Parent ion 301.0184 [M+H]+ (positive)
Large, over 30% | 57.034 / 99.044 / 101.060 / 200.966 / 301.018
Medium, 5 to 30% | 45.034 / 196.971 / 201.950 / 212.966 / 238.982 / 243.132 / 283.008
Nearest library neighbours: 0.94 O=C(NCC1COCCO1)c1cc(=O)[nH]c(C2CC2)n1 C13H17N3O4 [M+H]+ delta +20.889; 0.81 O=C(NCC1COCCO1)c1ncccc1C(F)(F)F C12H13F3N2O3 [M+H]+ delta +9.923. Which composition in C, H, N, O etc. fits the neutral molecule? C11H13BrN2O3. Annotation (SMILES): O=C(NCC1COCCO1)c1ncccc1Br. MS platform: Orbitrap ID-X. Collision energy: NCE 20.
